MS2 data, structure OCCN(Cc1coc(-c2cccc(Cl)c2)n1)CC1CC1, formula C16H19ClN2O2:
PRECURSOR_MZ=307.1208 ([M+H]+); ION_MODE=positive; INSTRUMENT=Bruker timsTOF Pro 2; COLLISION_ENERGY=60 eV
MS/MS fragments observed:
Mass: 102.047; 137.016; 101.039; 75.023; 164.027; 128.050; 111.000; 129.045; 129.058; 125.016
abundance: 100; 99; 71; 13; 9; 6; 5; 5; 5; 3
Collision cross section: 173.8
